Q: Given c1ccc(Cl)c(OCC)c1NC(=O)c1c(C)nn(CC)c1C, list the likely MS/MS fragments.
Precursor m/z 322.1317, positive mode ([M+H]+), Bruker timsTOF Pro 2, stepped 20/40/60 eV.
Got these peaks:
mz <- c(123.0563, 125.1083, 151.0875, 248.0421, 276.0856, 293.0934, 322.1332)
y <- c(36, 12, 25, 14, 28, 10, 100)
ion <- c(NA, "C7H13N2+", NA, NA, NA, "C14H16ClN3O2+", "C16H21ClN3O2+")
